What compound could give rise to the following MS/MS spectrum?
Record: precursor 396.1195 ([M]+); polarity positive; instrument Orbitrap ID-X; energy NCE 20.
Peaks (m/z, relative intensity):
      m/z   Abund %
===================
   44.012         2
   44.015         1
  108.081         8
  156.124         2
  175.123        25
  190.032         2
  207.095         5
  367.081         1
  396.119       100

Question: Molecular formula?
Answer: C21H22N3OS2+
Question: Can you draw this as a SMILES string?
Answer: CCn1c(=Cc2cccc[n+]2CC)sc(=C2Sc3ccccc3N2C)c1=O
Question: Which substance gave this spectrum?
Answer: 2-[[3-Ethyl-4-oxo-5-[3-methylbenzothiazole-2(3H)-ylidene]thiazolidine]-2-ylidenemethyl]-1-ethylpyridinium
